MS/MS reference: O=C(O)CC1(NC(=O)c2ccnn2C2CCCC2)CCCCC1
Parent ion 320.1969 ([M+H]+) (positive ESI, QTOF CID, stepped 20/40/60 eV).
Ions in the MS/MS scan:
(81.071, 5) <C6H9+>|(95.025, 100) <C4H3N2O+>|(95.086, 3) <C7H11+>|(98.097, 3) <C6H12N+>|(112.051, 57) <C4H6N3O+>|(123.081, 10) <C8H11O+>|
(192.114, 11) <C10H14N3O+>|(234.125, 27) <C12H16N3O2+>|(252.135, 21) <C12H18N3O3+>|(320.198, 21) <C17H26N3O3+>
